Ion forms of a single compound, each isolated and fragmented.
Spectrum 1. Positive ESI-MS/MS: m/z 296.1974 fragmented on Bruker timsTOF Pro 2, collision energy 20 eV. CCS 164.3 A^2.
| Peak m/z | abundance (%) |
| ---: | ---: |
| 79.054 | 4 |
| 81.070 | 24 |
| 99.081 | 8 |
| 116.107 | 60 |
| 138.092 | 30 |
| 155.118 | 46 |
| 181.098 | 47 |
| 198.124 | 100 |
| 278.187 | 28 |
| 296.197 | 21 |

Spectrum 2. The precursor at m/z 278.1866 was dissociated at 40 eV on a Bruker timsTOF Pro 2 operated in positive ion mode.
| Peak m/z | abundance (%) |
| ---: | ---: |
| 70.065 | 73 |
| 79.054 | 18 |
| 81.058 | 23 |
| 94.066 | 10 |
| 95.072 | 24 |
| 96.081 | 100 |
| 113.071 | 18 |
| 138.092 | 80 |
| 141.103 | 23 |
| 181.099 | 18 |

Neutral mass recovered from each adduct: 295.1901 from 296.1974 as [M+H]+; 295.1899 from 278.1866 as [M+H-H2O]+.
- Empirical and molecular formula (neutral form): C15H25N3O3
- Major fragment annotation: from the [M+H]+ precursor, 198.124 C9H16N3O2+, 181.098 C9H13N2O2+, 155.118 C8H15N2O+, 138.092 C8H12NO+, 116.107 C6H14NO+
- In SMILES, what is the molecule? OCCC1(NC(=O)NCC(C)c2c(C)noc2C)CCC1
- Molecule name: 1-[2-(3,5-dimethyl-1,2-oxazol-4-yl)propyl]-3-[1-(2-hydroxyethyl)cyclobutyl]urea
